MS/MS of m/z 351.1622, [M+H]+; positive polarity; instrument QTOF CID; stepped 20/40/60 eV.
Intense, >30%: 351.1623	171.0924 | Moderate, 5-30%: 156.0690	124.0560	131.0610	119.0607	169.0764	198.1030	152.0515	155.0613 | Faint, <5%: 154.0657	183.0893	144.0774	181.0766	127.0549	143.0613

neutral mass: 350.1543
precursor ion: C20H20FN4O+
fragments: 169.0764 C11H9N2+, 124.0560 C7H7FN+, 119.0607 C7H7N2+
formula: C20H19FN4O
rdbe: 13
groups: urea, benzene ring, pyridine, aryl fluoride
smiles: c1cnc2[nH]cc(C3=CCN(C(=O)N(C)c4ccc(F)cc4)CC3)c2c1
